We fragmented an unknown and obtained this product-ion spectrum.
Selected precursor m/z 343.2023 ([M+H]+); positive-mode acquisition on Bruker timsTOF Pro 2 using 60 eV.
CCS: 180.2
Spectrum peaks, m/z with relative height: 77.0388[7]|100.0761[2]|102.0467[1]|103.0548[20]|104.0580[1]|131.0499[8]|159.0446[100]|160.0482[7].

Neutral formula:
C20H26N2O3
Putative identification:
4-{[(3R)-1-(2-methyl-1-benzofuran-3-carbonyl)piperidin-3-yl]methyl}morpholine
SMILES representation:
Cc1oc2ccccc2c1C(=O)N1CCCC(CN2CCOCC2)C1
